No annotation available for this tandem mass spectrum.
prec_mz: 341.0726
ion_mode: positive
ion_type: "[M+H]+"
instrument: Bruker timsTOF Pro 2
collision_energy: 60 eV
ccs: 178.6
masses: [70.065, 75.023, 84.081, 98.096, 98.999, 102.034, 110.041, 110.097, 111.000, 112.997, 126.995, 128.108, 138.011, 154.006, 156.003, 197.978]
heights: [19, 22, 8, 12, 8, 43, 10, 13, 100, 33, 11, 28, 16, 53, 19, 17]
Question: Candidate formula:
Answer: C15H17ClN2O3S
Question: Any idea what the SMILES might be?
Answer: n1c(SCC(=O)N2CC(C)OC(C)C2)oc2ccc(Cl)cc12
